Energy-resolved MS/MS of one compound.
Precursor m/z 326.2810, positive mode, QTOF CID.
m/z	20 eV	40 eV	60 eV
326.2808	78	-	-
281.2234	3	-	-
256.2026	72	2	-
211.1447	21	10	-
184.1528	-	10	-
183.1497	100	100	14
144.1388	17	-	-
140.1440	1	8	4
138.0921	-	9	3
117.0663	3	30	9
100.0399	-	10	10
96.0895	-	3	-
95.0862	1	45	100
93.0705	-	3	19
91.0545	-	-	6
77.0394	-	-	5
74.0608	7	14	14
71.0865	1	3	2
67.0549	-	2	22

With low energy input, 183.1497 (C10H19N2O+) is the prominent product ion; with high energy input, 95.0862 (C7H11+) is.
Q: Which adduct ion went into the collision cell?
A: [M+H]+
Q: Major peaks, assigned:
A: 256.2026 C13H26N3O2+; 211.1447 C11H19N2O2+; 183.1497 C10H19N2O+; 144.1388 C8H18NO+; 117.0663 C4H9N2O2+; 95.0862 C7H11+; 93.0705 C7H9+; 74.0608 C3H8NO+
Q: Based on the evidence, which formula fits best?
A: C18H35N3O2
Q: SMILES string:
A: CCC(C)(C)OC1CN(C(=O)NC2CCC(CN(C)C)CC2)C1
